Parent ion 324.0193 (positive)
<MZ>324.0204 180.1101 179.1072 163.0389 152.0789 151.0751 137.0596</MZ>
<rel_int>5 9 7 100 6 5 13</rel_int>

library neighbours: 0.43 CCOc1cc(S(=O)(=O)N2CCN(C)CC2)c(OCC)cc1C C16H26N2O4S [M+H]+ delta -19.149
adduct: [M+H]+
candidate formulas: C9H14ClF3NO2PS (-1.0 ppm), C15H11Cl2NO3 (+1.3 ppm), C14H11ClNO4P (+1.9 ppm), C12H12Cl2FNO4 (-2.2 ppm); 43 CHNOPSFCl formulas within 5 ppm
formula: C15H11Cl2NO3
groups: amide, benzene ring, aryl chloride
smiles: O=C(Nc1cc(Cl)cc(Cl)c1)c1ccc2c(c1)OCCO2
instrument: Orbitrap ID-X
collision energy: 30% (normalized)
